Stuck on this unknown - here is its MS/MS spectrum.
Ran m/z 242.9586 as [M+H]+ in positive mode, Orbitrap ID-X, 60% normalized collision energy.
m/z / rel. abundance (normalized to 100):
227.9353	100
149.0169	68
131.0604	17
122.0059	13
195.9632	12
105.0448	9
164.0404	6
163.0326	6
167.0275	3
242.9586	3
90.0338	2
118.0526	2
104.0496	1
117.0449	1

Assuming [M+H]+, subtracting the adduct gives 242.9586 - 1.0073 = 241.9513 Da for the neutral.
Elemental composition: C8H7BrN2S, 0.0 ppm, RDBE 6.
With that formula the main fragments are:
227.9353 C7H5BrN2S+, loss of a methyl radical (CH3)
195.9632 C7H5BrN2+, loss of CH3S
164.0404 C8H8N2S+, loss of a bromine radical (Br)
163.0326 C8H7N2S+, loss of hydrogen bromide (BrH)
149.0169 C7H5N2S+, loss of CH3Br
Cleaved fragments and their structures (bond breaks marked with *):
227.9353 *Sc1nc2ccc(Br)cc2[nH]1
195.9632 *c1nc2ccc(Br)cc2[nH]1
164.0404 *c1ccc2nc(SC)[nH]c2c1
163.0326 *c1ccc2nc(SC)[nH]c2c1
The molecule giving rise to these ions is c1cc2nc(SC)[nH]c2cc1Br (C8H7BrN2S).
